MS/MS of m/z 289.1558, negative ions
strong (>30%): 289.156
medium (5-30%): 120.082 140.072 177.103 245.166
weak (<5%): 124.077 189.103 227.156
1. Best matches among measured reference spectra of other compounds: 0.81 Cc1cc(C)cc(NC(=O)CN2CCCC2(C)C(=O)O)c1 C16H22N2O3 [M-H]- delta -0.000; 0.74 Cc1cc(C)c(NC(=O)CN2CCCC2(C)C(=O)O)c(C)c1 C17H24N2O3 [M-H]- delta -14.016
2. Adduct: [M-H]-
3. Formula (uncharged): C16H22N2O3
4. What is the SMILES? Cc1cc(C)ccc1NC(=O)CN1CCC(C(=O)O)CC1
5. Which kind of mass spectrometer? Orbitrap ID-X
6. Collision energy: NCE 20/45/60 merged
